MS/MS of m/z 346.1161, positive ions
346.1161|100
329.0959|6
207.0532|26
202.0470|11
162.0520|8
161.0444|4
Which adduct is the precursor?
[M+Na]+
Candidate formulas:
C18H17N3O3 (-0.3 ppm), C10H19ClFN7O2 (-1.2 ppm), C15H21ClF3NO (+1.6 ppm); 21 CHNOPSFCl formulas within 5 ppm
Formula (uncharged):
C18H17N3O3
MS2 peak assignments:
207.0532 C11H8N2NaO+; 202.0470 C9H9NNaO3+; 162.0520 C7H9NNaO2+
Best-matching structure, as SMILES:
c1c(OCC(=O)Nc2cccc3cccnc23)c(=O)cc(C)n1C
Which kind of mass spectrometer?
Orbitrap ID-X
Energy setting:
NCE 20
